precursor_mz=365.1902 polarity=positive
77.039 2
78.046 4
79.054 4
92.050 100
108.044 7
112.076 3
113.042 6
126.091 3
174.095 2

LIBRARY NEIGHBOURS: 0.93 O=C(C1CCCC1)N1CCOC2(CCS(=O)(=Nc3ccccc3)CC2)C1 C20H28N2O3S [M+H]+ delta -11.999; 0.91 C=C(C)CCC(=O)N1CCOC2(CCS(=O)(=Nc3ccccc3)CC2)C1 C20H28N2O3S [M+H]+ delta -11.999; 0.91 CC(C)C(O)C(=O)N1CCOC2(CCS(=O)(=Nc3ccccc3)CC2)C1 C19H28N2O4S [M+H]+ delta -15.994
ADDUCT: [M+H]+
CANDIDATE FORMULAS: C19H28N2O3S (+2.4 ppm), C24H25FO2 (-2.6 ppm), C16H30Cl2N4O (+8.9 ppm); 57 CHNOPSFCl formulas within 10 ppm
FORMULA: C19H28N2O3S
SMILES: CCC(C)C(=O)N1CCOC2(CCS(=O)(=Nc3ccccc3)CC2)C1
NAME: 4-(2-methylbutanoyl)-9-(phenylimino)-1-oxa-9lambda6-thia-4-azaspiro[5.5]undecan-9-one
INSTRUMENT: Bruker timsTOF Pro 2
COLLISION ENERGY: 60 eV
CCS: 189.1
